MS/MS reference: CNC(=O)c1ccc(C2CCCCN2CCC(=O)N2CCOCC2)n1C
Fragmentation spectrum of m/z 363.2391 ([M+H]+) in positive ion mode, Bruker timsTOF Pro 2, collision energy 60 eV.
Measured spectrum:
88.0762 0.33 = C4H10NO+
94.0660 0.51 = C6H8N+
105.0709 0.33 = C8H9+
107.0737 0.24 = C7H9N+
108.0810 0.16 = C7H10N+
114.0558 0.16 = C5H8NO2+
119.0746 0.17 = C8H9N+
120.0812 0.25 = C8H10N+
132.0819 0.46 = C9H10N+
133.0890 0.26 = C9H11N+
134.0608 0.27 = C8H8NO+
134.0969 0.45 = C9H12N+
142.0876 0.22 = C7H12NO2+
146.0973 0.34 = C10H12N+
148.1127 0.83 = C10H14N+
151.0873 0.19 = C8H11N2O+
160.0763 0.59 = C10H10NO+
160.1124 0.17 = C11H14N+
174.0916 0.53 = C11H12NO+
203.1199 1.00 = C12H15N2O+
CCS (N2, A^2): 186.7
